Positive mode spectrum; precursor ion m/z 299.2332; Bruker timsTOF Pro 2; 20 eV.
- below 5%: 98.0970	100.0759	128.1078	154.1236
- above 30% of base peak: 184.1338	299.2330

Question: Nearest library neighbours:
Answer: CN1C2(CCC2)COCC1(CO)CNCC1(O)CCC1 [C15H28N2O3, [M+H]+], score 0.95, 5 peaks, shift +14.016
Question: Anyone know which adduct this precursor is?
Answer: [M+H]+
Question: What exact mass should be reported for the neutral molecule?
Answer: 298.2256
Question: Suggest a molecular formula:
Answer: C16H30N2O3
Question: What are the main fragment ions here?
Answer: 184.1338 C10H18NO2+; 154.1236 C9H16NO+; 128.1078 C7H14NO+
Question: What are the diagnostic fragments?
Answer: 100.0759 = methylene-morpholinium
Question: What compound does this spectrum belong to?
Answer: (6-{[(3-ethoxycyclobutyl)amino]methyl}-5-methyl-8-oxa-5-azaspiro[3.5]nonan-6-yl)methanol
Question: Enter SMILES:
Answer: C1C(NCC2(CO)COCC3(CCC3)N2C)CC1OCC
